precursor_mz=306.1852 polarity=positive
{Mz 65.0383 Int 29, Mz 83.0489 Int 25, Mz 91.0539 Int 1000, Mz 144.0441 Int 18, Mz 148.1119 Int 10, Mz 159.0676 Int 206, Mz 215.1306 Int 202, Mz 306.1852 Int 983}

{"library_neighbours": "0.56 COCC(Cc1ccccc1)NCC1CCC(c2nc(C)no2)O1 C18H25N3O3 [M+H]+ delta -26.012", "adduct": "[M+H]+", "candidate_formulas": "C21H23NO (-0.1 ppm), C13H24F5NO (+0.4 ppm), C18H24FNO2 (-3.9 ppm); 9 CHNOPSFCl formulas within 5 ppm", "formula": "C21H23NO", "fragments": "215.1306 C14H17NO+; 159.0676 C10H9NO+; 91.0539 C7H7+", "groups": "ketone; aniline nitrogen; benzene ring", "smiles": "CC1(C)CC(=O)C=C(N(Cc2ccccc2)c2ccccc2)C1", "name": "3-(benzylanilino)-5,5-dimethyl-2-cyclohexen-1-one", "instrument": "Orbitrap ID-X", "collision_energy": "merged NCE 20/45/60"}
